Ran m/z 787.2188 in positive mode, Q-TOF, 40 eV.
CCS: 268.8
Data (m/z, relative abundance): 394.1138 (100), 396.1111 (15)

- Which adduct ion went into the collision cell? [2M+H]+
- Which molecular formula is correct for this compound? C19H18ClF2N3O2
